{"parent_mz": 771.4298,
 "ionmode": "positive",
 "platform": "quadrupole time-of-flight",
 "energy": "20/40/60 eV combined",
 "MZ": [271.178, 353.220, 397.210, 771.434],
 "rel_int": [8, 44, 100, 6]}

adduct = [2M+Na]+
formula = C21H30N2O4
fragments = 397.210 C21H30N2NaO4+, 353.220 C20H30N2NaO2+, 271.178 C15H24N2NaO+
groups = carboxylic acid; amide; piperazine
smiles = O=C(N1CCN(C(=O)C2(C(=O)O)CCC2)CC1)C12CC3CC(CC(C3)C1)C2
